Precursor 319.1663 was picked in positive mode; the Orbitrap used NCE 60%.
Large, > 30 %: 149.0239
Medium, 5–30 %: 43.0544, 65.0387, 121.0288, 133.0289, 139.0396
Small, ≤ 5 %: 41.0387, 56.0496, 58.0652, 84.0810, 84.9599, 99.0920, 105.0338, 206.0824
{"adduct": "[M+H]+", "formula": "C17H22N2O4", "smiles": "CC(C)C(=O)N1CCCN(C(=O)c2cccc(C(=O)O)c2)CC1"}
